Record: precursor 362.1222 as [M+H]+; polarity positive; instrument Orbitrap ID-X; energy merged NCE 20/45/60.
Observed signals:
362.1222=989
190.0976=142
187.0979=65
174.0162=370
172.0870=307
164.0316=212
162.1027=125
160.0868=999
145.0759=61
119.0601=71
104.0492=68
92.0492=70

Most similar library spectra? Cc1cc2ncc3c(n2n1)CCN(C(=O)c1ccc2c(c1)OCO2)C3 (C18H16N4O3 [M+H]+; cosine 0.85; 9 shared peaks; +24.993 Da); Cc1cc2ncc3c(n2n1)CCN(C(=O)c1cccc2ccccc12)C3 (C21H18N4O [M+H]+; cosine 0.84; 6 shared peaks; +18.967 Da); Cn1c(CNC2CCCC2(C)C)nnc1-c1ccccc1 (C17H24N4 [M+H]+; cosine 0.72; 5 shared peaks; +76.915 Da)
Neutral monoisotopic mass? 361.1150
Molecular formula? C17H14F3N5O
Precursor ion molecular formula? C17H15F3N5O+
Which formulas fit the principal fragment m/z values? 174.0162 C7H3F3NO+, 172.0870 C10H10N3+, 162.1027 C9H12N3+, 160.0868 C9H10N3+, 119.0601 C7H7N2+
2D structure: Cc1cc2ncc3c(n2n1)CCN(C(=O)c1ccc(C(F)(F)F)nc1)C3
